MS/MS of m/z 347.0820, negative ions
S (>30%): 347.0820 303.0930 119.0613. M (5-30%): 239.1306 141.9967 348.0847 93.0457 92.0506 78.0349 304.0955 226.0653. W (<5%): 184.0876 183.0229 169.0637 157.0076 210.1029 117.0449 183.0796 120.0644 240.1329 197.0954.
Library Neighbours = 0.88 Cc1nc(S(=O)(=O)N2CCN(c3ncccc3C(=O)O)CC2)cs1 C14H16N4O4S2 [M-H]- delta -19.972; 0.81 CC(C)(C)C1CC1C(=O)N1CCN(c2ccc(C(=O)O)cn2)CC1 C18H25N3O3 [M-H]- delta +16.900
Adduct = [M-H]-
Neutral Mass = 348.0892
Candidate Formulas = C15H16N4O4S (+0.1 ppm), C10H14ClF5N6 (+1.2 ppm), C12H22F2O5S2 (+4.6 ppm), C9H21ClN4O6S (+6.4 ppm); 106 CHNOPSFCl formulas within 10 ppm
Formula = C15H16N4O4S
Smiles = O=C(O)c1cccc(N2CCN(S(=O)(=O)c3cccnc3)CC2)n1
Name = 6-[4-(pyridine-3-sulfonyl)piperazin-1-yl]pyridine-2-carboxylic acid
Instrument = Bruker timsTOF Pro 2
Collision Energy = 20/40/60 eV combined
Ccs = 173.0
